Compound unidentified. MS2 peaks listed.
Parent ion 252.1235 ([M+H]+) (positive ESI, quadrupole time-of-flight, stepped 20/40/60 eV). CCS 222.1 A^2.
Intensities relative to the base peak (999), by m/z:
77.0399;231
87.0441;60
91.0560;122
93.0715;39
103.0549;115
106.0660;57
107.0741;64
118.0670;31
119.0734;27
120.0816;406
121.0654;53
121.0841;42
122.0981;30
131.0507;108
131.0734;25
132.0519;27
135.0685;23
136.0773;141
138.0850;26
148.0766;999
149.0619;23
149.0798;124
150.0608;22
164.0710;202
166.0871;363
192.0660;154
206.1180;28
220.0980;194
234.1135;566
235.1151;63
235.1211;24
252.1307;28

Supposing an [M+H]+ ion, M works out to 252.1235 - 1.0073 = 251.1162 Da.
Accurate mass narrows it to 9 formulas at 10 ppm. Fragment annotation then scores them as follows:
C13H17NO4 +1.9 ppm, 93%
C7H18N5O3P +6.0 ppm, 88%
C11H14FN5O -8.0 ppm, 77%
Most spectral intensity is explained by C13H17NO4; it sits at +1.9 ppm with RDBE 6.
Sub-formulas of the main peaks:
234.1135 C13H16NO3+, loss of water (H2O)
220.0980 C12H14NO3+, loss of methanol (CH4O)
166.0871 C9H12NO2+, loss of C4H6O2
164.0710 C9H10NO2+, loss of C4H8O2
148.0766 C9H10NO+, loss of C4H8O3
120.0816 C8H10N+, loss of C5H8O4
77.0399 C6H5+, loss of C7H13NO4; phenyl
The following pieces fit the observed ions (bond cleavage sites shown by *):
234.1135 *C(=O)c1cc(NC(=O)CCOC)c(C)cc1C
220.0980 *CCC(=O)Nc1cc(C(=O)O)c(C)cc1C
166.0871 *Nc1cc(C(=O)O)c(C)cc1C
164.0710 *Nc1cc(C(=O)O)c(C)cc1C
We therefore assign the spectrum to COCCC(=O)Nc1cc(C(=O)O)c(C)cc1C, a compound of formula C13H17NO4.
